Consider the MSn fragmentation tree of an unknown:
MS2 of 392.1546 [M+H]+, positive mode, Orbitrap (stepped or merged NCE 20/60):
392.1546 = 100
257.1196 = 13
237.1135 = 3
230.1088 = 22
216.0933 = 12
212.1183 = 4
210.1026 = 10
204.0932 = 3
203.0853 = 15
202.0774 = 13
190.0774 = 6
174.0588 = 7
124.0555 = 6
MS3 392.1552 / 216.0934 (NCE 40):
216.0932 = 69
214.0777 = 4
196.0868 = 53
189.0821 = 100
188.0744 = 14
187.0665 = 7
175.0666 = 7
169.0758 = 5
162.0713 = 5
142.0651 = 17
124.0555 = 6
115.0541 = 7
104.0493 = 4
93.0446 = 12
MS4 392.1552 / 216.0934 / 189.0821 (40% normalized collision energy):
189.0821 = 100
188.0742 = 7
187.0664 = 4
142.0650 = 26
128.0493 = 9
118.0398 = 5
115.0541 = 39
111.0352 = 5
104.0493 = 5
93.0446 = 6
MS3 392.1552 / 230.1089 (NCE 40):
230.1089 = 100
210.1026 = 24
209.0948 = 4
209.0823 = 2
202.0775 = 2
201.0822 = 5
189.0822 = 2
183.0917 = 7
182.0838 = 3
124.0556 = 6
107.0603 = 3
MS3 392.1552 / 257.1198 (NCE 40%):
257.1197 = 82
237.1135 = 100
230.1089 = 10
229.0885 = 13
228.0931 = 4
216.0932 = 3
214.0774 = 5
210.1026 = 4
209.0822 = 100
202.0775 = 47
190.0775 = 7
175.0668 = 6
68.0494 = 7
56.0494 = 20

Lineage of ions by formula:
C18H23FN5O2S+, minus C6H12N2O2S gives C12H11FN3+, minus CHN gives C11H10FN2+
C18H23FN5O2S+, minus C5H10N2O2S gives C13H13FN3+
C18H23FN5O2S+, minus C4H9NO2S gives C14H14FN4+
- Formula: C18H22FN5O2S
- Annotation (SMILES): O=S(=O)(N1CCCC1)N1CCN(c2ncnc(-c3ccccc3)c2F)CC1
